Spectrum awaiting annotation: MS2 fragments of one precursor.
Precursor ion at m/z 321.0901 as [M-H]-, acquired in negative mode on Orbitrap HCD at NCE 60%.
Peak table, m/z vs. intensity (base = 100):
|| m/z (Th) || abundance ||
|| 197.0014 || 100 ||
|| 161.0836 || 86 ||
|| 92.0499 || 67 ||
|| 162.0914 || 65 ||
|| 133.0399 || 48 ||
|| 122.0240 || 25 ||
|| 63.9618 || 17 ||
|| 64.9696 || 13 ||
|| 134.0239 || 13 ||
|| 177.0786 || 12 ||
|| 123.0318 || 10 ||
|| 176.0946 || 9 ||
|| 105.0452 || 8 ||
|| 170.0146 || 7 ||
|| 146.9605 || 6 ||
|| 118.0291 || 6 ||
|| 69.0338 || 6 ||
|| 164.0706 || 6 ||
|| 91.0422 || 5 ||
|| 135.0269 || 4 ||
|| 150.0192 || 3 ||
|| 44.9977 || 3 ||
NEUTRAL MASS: 322.0987
FORMULA: C15H18N2O4S
RDBE: 8
GROUPS: amide, sulfonamide, benzene ring, furan
SMILES: CCCC(=O)Nc1ccc(S(=O)(=O)NCc2ccco2)cc1
